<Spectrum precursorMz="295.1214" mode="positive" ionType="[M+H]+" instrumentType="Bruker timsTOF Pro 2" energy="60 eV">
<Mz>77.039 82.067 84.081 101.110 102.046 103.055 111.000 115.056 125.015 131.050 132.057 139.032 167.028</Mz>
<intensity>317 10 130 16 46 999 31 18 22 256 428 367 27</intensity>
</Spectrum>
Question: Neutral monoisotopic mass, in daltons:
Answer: 294.1135
Question: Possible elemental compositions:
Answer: C15H19ClN2O2 (+2.1 ppm), C14H24Cl2O2 (-4.1 ppm), C13H23FO2S2 (+6.0 ppm); 33 CHNOPSFCl formulas within 10 ppm
Question: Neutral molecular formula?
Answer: C15H19ClN2O2
Question: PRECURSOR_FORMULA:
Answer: C15H20ClN2O2+
Question: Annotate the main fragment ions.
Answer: 139.032 C8H8Cl+, 103.055 C8H7+, 77.039 C6H5+
Question: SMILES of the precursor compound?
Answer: NCC1CCN(C(=O)C2COc3ccc(Cl)cc3C2)C1
Question: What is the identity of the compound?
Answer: 1-[1-(6-chloro-3,4-dihydro-2H-1-benzopyran-3-carbonyl)pyrrolidin-3-yl]methanamine
